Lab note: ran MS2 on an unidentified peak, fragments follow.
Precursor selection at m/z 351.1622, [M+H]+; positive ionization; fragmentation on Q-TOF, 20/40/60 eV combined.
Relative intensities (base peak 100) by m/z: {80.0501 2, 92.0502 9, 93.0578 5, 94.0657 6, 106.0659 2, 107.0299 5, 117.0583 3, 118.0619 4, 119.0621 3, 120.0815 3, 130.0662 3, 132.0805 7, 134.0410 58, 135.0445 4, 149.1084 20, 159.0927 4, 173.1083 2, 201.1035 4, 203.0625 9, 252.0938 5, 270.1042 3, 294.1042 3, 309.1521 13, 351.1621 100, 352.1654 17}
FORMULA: C20H19FN4O
SMILES: N#Cc1cc(CNC2CC(=O)N(C3CC3)C2c2cccnc2)ccc1F
